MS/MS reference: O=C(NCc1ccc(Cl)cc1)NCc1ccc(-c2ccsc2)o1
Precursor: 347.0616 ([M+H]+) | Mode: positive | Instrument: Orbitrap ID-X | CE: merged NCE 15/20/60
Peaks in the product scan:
mz	norm. int. (%)	label
91.0538	11	C7H7+
110.9896	4
134.0182	2	C8H6S+
135.0260	12	C8H7S+
163.0211	100	C9H7OS+
